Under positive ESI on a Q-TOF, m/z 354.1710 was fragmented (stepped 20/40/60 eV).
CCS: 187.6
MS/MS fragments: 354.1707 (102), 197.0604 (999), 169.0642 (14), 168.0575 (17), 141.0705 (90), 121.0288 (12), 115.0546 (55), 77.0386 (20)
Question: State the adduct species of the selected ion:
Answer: [M+H]+
Question: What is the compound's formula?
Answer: C21H23NO4
Question: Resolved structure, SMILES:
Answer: CCOC(=O)C1CCN(C(=O)c2ccccc2Oc2ccccc2)CC1
